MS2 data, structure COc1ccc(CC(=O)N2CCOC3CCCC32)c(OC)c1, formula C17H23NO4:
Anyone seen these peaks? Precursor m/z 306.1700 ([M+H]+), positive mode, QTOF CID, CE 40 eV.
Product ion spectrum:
151.076  999 <C9H11O2+>
128.108  302 <C7H14NO+>
121.066  492 <C8H9O+>
91.055  69 <C7H7+>
77.039  29 <C6H5+>
